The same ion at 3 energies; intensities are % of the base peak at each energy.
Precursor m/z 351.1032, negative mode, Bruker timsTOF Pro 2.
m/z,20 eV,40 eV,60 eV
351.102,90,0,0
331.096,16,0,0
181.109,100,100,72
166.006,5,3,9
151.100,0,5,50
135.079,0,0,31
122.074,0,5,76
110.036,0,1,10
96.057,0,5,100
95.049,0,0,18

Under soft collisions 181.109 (C8H13N4O-) leads; under hard collisions 96.057 (C4H6N3-) leads.
Q: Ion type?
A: [M-H]-
Q: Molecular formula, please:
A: C16H18ClFN4O2
Q: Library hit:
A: 2-(3-chloro-2-fluorophenyl)-N-{[(2S,3S)-2-(5-methyl-4H-1,2,4-triazol-3-yl)oxolan-3-yl]methyl}acetamide
Q: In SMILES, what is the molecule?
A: O=C(Cc1cccc(Cl)c1F)NCC1CCOC1c1nnc(C)[nH]1
